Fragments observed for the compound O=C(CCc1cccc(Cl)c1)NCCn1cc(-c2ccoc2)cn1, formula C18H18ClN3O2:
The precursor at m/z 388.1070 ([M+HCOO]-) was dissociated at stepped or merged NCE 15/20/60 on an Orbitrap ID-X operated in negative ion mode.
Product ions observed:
No.,M/Z,relative abundance,Annotation
1,44.998,1000,
2,133.040,332,C7H5N2O-
3,342.101,251,C18H17ClN3O2-
